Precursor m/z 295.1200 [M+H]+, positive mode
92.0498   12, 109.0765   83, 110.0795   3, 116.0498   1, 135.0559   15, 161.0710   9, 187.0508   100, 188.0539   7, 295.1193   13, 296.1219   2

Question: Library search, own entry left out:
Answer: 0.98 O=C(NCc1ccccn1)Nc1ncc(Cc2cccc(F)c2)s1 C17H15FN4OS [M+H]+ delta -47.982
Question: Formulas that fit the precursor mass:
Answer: C9H14N10S (+1.2 ppm), C16H14N4O2 (+3.6 ppm), C11H14F4N4O (+8.0 ppm), C11H12F2N8 (-8.8 ppm), C14H24Cl2O2 (-8.9 ppm); 33 CHNOPSFCl formulas within 10 ppm
Question: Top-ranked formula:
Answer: C16H14N4O2
Question: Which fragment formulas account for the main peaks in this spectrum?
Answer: 187.0508 C10H7N2O2+, 135.0559 C7H7N2O+, 109.0765 C6H9N2+
Question: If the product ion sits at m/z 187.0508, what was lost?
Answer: C6H8N2
Question: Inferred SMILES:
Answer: O=C(NCc1ccccn1)Nc1cc(-c2ccccc2)on1
Question: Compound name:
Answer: 3-(5-phenyl-1,2-oxazol-3-yl)-1-[(pyridin-2-yl)methyl]urea
Question: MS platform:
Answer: Bruker timsTOF Pro 2
Question: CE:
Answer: 20 eV
Question: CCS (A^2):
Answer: 172.8
